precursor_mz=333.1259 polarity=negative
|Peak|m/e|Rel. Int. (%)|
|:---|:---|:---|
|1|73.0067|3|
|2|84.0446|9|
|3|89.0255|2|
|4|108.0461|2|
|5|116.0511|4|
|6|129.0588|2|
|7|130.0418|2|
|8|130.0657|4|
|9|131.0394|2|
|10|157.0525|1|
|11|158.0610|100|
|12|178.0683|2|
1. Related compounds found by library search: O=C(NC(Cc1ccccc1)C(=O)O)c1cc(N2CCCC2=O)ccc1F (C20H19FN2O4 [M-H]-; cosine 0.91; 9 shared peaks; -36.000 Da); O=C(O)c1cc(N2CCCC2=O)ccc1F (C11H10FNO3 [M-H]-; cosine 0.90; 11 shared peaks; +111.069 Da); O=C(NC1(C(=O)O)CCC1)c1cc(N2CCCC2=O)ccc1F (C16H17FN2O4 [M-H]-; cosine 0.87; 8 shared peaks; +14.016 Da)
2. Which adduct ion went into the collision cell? [M-H]-
3. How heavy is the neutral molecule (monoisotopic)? 334.1329
4. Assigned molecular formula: C17H19FN2O4
5. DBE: 9
6. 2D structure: CC(NC(=O)c1cc(N2CCCC2=O)ccc1F)(C(=O)O)C1CC1
7. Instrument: Bruker timsTOF Pro 2
8. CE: 60 eV
9. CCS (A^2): 184.6
